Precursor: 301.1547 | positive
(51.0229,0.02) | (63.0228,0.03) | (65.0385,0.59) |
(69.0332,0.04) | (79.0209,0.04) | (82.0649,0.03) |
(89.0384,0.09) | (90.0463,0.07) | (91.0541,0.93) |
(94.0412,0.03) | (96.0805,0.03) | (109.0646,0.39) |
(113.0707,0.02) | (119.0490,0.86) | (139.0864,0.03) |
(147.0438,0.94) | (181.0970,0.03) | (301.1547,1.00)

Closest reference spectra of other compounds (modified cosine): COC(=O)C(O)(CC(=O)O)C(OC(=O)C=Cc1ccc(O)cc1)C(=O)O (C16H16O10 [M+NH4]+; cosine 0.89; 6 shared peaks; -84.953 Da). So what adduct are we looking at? [M+H]+. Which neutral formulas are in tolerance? C17H20N2O3 (+0.1 ppm), C11H26Cl2N4O (-3.1 ppm), C12H20F4N2O2 (+4.4 ppm); 15 CHNOPSFCl formulas within 5 ppm. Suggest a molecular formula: C17H20N2O3. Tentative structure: O=C1CC2(CCN(C(=O)c3ccc4c(c3)COC4)CC2)CN1. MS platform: Orbitrap ID-X, MSn scans merged into one pseudo-MS2. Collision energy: merged NCE 20/40/45/60.
